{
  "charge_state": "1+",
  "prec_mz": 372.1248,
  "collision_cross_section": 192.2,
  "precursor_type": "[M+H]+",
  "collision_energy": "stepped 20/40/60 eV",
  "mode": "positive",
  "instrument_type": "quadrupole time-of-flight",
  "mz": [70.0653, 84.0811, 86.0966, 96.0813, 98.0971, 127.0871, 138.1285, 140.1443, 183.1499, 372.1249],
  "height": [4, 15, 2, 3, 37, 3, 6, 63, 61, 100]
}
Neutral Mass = 371.1167
Precursor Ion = C17H24Cl2N3O2+
Fragments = 183.1499 C10H19N2O+, 140.1443 C9H18N+, 98.0971 C6H12N+
Diagnostic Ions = 84.0811 = tetrahydropyridinium (piperidine type)
Formula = C17H23Cl2N3O2
Rdbe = 7
Groups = amide; tertiary amine; benzene ring; piperidine; aryl chloride
Smiles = CCCCN1CCC(NC(=O)C(=O)Nc2ccc(Cl)cc2Cl)CC1
